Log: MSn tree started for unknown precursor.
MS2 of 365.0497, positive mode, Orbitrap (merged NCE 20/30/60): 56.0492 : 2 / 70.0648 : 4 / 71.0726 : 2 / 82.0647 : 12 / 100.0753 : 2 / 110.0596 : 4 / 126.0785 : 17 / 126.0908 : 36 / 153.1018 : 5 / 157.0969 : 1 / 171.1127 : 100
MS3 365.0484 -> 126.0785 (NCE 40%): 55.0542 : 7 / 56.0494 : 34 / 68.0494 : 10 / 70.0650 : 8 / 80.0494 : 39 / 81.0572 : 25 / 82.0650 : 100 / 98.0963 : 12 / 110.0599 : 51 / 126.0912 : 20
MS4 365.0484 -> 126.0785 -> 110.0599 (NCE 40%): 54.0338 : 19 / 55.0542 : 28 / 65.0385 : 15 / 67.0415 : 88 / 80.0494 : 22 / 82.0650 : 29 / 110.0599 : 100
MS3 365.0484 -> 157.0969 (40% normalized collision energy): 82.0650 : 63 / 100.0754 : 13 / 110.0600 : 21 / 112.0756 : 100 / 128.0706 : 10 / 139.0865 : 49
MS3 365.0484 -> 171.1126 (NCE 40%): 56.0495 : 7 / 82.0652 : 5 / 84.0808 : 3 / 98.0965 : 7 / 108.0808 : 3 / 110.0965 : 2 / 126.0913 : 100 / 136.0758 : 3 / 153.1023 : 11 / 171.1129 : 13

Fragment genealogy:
C14H19Cl2N2O3S+ -(C8H9Cl2O2S)-> C6H10N2O+ -(H2N)-> C6H8NO+
C14H19Cl2N2O3S+ -(C7H6Cl2OS)-> C7H13N2O2+
C14H19Cl2N2O3S+ -(C6H4Cl2OS)-> C8H15N2O2+
Question: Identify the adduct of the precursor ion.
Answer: [M+H]+
Question: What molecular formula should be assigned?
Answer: C14H18Cl2N2O3S
Question: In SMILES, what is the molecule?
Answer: Clc1ccc(Cl)c([S+]([O-])CCN2CCCC(O)(C(N)=O)C2)c1
Question: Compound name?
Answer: 1-[2-(2,5-dichlorobenzenesulfinyl)ethyl]-3-hydroxypiperidine-3-carboxamide
